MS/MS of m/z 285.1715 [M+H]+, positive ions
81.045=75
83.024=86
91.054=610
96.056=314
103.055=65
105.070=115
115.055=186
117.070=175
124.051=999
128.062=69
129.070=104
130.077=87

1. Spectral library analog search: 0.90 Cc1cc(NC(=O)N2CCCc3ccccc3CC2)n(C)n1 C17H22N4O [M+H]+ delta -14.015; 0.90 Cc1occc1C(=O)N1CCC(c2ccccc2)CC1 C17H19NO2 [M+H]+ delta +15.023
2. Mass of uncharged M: 284.1637
3. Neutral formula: C16H20N4O
4. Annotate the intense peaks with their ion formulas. 124.051 C5H6N3O+, 96.056 C4H6N3+, 91.054 C7H7+
5. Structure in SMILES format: Cn1nccc1NC(=O)N1CCC(c2ccccc2)CC1
6. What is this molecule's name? N-(1-methyl-1H-pyrazol-5-yl)-4-phenylpiperidine-1-carboxamide
7. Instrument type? Bruker timsTOF Pro 2
8. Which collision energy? 60 eV
9. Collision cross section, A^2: 177.4
